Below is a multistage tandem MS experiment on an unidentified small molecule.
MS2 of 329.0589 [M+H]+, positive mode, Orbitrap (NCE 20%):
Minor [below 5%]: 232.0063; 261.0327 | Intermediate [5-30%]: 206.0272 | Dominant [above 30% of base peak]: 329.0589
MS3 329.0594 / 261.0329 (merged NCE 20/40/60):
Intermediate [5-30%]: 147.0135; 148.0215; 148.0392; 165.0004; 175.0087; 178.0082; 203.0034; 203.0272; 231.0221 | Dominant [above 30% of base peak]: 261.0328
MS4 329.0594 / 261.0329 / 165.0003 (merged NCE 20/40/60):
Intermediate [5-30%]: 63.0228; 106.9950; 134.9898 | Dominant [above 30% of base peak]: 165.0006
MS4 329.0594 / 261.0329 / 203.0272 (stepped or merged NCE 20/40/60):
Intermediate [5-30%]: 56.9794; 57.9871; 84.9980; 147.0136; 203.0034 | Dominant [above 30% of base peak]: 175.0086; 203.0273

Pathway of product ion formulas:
C16H13N2O4S+, minus C4H4O gives C12H9N2O3S+, minus C2H2O2 gives C10H7N2OS+
Q: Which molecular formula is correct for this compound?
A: C16H12N2O4S
Q: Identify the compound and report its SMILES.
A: O=C(NCc1ccoc1)c1cnc(-c2ccc3c(c2)OCO3)s1
